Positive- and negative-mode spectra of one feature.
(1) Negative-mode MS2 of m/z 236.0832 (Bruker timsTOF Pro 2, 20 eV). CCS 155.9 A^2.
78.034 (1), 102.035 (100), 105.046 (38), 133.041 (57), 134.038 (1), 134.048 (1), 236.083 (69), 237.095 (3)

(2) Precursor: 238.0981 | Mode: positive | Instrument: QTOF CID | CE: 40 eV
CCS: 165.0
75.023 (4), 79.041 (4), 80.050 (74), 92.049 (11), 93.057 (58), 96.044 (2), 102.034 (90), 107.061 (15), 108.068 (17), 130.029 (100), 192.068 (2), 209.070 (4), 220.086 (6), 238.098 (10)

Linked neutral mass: 237.0905 from 236.0832 as [M-H]-; 237.0908 from 238.0981 as [M+H]+
FORMULA	C14H11N3O
FRAGMENTS	from the [M+H]+ precursor, 130.029 C8H4NO+, 108.068 C6H8N2+, 102.034 C7H4N+, 93.057 C6H7N+, 80.050 C5H6N+
SMILES	N#Cc1cccc(C(=O)NCc2ccncc2)c1
NAME	3-cyano-N-[(pyridin-4-yl)methyl]benzamide
